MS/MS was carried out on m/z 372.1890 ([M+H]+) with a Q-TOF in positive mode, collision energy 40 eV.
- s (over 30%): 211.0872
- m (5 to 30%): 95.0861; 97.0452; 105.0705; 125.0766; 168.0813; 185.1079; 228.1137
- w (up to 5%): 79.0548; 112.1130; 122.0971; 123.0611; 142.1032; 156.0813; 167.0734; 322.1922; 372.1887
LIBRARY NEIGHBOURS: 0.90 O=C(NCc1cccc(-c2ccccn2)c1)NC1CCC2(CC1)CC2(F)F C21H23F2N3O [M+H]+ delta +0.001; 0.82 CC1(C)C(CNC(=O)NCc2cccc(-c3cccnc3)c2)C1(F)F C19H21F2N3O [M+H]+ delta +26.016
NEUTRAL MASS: 371.1809
CANDIDATE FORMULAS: C14H30ClN3O6 (-1.6 ppm), C21H23F2N3O (+2.2 ppm), C11H27FN7O4P (-7.8 ppm); 57 CHNOPSFCl formulas within 10 ppm
FORMULA: C21H23F2N3O
FRAGMENTS: 322.1922 C20H24N3O+; 228.1137 C13H14N3O+; 211.0872 C13H11N2O+; 185.1079 C12H13N2+; 168.0813 C12H10N+; 125.0766 C8H10F+; 97.0452 C6H6F+; 95.0861 C7H11+
SMILES: O=C(NCc1cccc(-c2cccnc2)c1)NC1CCC2(CC1)CC2(F)F
